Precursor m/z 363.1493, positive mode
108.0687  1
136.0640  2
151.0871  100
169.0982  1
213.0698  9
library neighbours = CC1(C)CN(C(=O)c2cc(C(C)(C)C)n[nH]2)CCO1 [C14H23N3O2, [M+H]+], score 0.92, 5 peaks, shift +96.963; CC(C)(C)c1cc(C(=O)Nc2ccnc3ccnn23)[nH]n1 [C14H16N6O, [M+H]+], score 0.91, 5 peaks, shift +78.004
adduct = [M+H]+
neutral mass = 362.1413
formula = C17H22N4O3S
smiles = CC(C)(C)c1cc(C(=O)N2CCC(c3ncc(C(=O)O)s3)CC2)[nH]n1
instrument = Bruker timsTOF Pro 2
collision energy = 40 eV
ccs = 194.2
